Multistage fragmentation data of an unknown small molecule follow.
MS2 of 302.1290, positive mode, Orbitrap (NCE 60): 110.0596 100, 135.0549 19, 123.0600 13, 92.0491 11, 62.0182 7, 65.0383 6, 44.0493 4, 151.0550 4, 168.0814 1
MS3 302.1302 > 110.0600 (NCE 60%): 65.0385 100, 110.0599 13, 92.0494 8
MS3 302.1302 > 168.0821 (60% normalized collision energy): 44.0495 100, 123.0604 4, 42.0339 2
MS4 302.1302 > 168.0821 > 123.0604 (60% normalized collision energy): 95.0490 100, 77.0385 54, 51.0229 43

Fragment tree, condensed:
C16H17FN3O2+ -(C7H6N2O)-> C9H11FNO+ -(CH3NO)-> C8H8F+
1. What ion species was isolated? [M+H]+
2. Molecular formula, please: C16H16FN3O2
3. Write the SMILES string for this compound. O=C(NCc1ccccn1)N1CCOc2cccc(F)c2C1
